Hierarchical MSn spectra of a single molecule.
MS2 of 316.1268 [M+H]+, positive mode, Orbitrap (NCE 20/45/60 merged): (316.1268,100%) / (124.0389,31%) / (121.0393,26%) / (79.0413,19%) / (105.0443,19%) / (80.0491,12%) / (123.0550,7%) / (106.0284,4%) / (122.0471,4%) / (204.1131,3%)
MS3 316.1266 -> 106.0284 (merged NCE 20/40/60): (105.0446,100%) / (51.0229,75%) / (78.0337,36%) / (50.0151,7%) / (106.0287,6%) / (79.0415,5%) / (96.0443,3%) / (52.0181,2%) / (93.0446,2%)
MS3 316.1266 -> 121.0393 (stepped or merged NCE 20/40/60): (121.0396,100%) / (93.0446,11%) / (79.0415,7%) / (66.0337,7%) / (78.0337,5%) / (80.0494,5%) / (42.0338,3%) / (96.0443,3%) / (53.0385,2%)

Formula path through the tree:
C14H17F3N3O2+ -(C8H13F3N2O)-> C6H4NO+
C14H17F3N3O2+ -(C8H12F3NO)-> C6H5N2O+
Q: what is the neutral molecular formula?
C14H16F3N3O2
Name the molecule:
3-isobutyl-1-isonicotinoyl-5-(trifluoromethyl)-4,5-dihydro-1H-pyrazol-5-ol
Output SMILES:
CC(C)CC1=NN(C(=O)c2ccncc2)C(O)(C(F)(F)F)C1
